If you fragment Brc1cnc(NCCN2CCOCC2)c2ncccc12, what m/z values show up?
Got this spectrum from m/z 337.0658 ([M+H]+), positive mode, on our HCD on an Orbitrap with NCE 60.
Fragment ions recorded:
Peak       mass       Intensity
================================
1          249.997    100
2          234.974    31
3          232.971    5
4          223.982    3
5          222.987    24
6          208.971    47
7          207.963    4
8          206.955    2
9          171.079    6
10         170.071    7
11         147.055    7
12         144.068    7
13         130.052    14
14         129.045    2
15         114.091    25
16         84.081     5
17         70.065     11
18         42.034     3
